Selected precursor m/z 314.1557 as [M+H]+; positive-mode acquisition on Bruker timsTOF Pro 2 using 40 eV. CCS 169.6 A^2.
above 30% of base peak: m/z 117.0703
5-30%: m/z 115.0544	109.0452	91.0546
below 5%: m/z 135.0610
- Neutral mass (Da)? 313.1478
- Precursor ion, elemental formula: C19H21FNO2+
- Major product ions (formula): 117.0703 C9H9+; 115.0544 C9H7+; 109.0452 C7H6F+
- Interpret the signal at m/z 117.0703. C9H9+
- The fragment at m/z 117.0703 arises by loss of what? C10H12FNO2
- Can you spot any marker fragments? 109.0452 = fluorobenzyl; 91.0546 = benzyl/tropylium
- Give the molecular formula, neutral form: C19H20FNO2
- What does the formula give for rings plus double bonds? 10
- Which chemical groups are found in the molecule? amide; alcohol; benzene ring; aryl fluoride
- Predicted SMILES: O=C(NC(CO)Cc1ccc(F)cc1)C1(c2ccccc2)CC1
- Identify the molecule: N-[1-(4-fluorophenyl)-3-hydroxypropan-2-yl]-1-phenylcyclopropane-1-carboxamide
